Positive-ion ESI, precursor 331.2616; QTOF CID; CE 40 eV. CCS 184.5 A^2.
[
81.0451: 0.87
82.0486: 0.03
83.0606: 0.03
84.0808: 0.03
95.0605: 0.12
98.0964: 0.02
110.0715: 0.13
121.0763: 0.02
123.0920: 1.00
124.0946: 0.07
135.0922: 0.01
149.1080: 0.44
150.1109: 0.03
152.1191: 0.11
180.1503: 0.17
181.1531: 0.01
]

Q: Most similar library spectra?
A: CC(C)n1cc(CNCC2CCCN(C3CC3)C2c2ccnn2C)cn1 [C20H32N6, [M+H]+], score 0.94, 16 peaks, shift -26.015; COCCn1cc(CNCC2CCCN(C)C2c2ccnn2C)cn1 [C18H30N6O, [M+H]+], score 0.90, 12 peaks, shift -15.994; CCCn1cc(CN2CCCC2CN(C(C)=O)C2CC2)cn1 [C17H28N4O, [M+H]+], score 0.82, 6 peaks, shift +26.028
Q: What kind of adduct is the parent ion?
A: [M+H]+
Q: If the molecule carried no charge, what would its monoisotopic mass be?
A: 330.2532
Q: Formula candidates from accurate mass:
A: C17H35ClN4 (-2.1 ppm), C18H30N6 (+3.4 ppm), C15H34N6S (-6.8 ppm), C19H35FO3 (-8.2 ppm); 8 CHNOPSFCl formulas within 10 ppm
Q: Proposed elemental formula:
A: C18H30N6
Q: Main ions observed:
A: 180.1503 C10H18N3+; 152.1191 C8H14N3+; 149.1080 C9H13N2+; 123.0920 C7H11N2+; 110.0715 C5H8N3+; 95.0605 C5H7N2+; 84.0808 C5H10N+; 81.0451 C4H5N2+
Q: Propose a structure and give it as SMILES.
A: C1CCC(CNCc2cnn(C(C)C)c2)C(c2ccnn2C)N1C
